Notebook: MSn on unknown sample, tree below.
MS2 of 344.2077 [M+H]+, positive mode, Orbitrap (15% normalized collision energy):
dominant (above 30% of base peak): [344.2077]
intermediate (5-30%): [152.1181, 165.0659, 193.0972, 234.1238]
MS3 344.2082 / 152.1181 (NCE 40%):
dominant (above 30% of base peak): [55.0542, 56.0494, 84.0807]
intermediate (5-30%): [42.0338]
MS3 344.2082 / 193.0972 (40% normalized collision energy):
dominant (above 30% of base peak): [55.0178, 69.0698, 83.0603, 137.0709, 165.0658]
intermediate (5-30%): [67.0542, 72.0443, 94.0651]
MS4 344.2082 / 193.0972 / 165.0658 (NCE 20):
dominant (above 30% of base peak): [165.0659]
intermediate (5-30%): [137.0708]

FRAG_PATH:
C18H26N5O2+, minus C10H12N2O2 gives C8H14N3+
C18H26N5O2+, minus C8H13N3 gives C10H13N2O2+, minus C2H4 gives C8H9N2O2+
Question: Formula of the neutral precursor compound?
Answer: C18H25N5O2
Question: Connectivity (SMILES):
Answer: O=C(CCc1nc(C2CCCC2)no1)N1CCC(n2cccn2)CC1
